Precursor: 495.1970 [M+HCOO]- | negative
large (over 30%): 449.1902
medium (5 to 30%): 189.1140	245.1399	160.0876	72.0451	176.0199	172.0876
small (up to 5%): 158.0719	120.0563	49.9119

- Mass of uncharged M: 450.1991
- Molecular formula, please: C21H25F3N6O2
- Formula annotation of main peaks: 449.1902 C21H24F3N6O2-, 245.1399 C13H17N4O-, 189.1140 C10H13N4-, 172.0876 C10H10N3-, 160.0876 C9H10N3-, 158.0719 C9H8N3-, 72.0451 C3H6NO-
- Total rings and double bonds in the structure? 11
- Which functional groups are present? amide, methoxy, pyridine, pyrrolidine, pyrimidine, trifluoromethyl
- Connectivity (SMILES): CCC(=O)N1CCC(Nc2ncnc3c2CN(c2cnc(OC)c(C(F)(F)F)c2)CC3)C1
- Annotated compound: Leniolisib
- Which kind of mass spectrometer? Orbitrap ID-X
- Which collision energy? stepped or merged NCE 15/20/60
